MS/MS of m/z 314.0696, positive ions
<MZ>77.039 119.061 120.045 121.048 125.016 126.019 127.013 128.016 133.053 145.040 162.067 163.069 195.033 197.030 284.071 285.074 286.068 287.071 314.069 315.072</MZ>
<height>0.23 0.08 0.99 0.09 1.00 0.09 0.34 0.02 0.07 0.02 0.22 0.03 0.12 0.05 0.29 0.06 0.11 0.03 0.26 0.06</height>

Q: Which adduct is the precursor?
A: [M+H]+
Q: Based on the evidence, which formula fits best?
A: C16H12ClN3O2
Q: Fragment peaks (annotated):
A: 162.067 C8H8N3O+, 125.016 C7H6Cl+, 77.039 C6H5+
Q: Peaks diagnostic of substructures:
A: 125.016 = chlorobenzyl, 77.039 = phenyl
Q: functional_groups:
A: amide, benzene ring, aryl chloride
Q: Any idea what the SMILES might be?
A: O=C(Cc1ccc(Cl)cc1)Nc1nonc1-c1ccccc1
Q: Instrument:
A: Bruker timsTOF Pro 2
Q: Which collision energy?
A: 20 eV
Q: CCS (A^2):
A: 163.1
